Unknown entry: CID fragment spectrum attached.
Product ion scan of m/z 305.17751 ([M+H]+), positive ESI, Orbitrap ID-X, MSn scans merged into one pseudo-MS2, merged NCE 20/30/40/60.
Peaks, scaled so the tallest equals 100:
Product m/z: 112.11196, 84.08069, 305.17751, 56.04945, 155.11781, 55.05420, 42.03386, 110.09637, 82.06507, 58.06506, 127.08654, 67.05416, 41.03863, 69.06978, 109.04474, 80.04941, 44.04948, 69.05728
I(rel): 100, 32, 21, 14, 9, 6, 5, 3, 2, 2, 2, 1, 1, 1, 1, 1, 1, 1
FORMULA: C16H21FN4O
SMILES: CCN1CCCC1CNc1nnc(Cc2ccccc2F)o1
